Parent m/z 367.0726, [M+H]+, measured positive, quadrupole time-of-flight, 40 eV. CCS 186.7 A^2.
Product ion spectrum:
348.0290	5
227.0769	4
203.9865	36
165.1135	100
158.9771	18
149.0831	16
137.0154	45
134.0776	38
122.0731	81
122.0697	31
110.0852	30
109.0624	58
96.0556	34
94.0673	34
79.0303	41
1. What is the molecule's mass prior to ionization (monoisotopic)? 366.0650
2. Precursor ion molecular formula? C16H17Cl2N4O2+
3. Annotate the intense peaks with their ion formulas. 165.1135 C8H13N4+, 158.9771 C7H5Cl2+, 96.0556 C4H6N3+
4. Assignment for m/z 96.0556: C4H6N3+
5. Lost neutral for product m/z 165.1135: C8H4Cl2O2
6. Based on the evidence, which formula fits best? C16H16Cl2N4O2
7. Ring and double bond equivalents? 10
8. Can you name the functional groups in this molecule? carboxylic acid; tertiary amine; benzene ring; piperazine; aryl chloride
9. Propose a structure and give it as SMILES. O=C(O)C(c1cccc(Cl)c1Cl)N1CCN(c2cnccn2)CC1
